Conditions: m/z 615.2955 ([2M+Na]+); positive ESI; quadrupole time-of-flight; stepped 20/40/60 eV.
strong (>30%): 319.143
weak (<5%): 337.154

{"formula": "C18H20N2O2", "fragments": "319.143 C18H20N2NaO2+"}
